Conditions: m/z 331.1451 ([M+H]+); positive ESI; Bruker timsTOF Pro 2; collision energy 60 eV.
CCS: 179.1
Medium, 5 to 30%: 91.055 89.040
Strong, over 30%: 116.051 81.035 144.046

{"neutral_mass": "330.1368", "precursor_ion": "C21H19N2O2+", "fragments": "144.046 C9H6NO+, 116.051 C8H6N+, 91.055 C7H7+, 89.040 C7H5+, 81.035 C5H5O+", "diagnostic_ions": "91.055 = benzyl/tropylium", "formula": "C21H18N2O2", "rdbe": "14", "groups": "amide; benzene ring; indole; furan", "smiles": "C(c1ccco1)N(Cc1ccccc1)C(=O)c1ccc2cc[nH]c2c1", "name": "N-benzyl-N-[(furan-2-yl)methyl]-1H-indole-6-carboxamide"}
